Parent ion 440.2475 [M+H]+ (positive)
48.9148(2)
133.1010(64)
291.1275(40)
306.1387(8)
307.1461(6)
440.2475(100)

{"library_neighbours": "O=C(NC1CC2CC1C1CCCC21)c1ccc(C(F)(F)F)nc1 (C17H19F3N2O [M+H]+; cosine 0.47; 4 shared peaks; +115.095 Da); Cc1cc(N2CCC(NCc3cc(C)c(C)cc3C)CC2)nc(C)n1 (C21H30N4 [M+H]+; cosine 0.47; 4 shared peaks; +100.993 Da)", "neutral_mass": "439.2406", "candidate_formulas": "C23H35ClFN3O2 (+0.1 ppm), C24H33N5OS (-0.8 ppm), C19H37NO10 (-3.5 ppm); 43 CHNOPSFCl formulas within 5 ppm", "formula": "C24H33N5OS", "smiles": "c1(C)cc(C)c(CNC(=O)C2CCN(c3cnc(N4CCSCC4)nc3)CC2)c(C)c1", "name": "1-[2-(THIOMORPHOLIN-4-YL)PYRIMIDIN-5-YL]-N-[(2,4,6-TRIMETHYLPHENYL)METHYL]PIPERIDINE-4-CARBOXAMIDE", "instrument": "Orbitrap ID-X", "collision_energy": "NCE 20"}
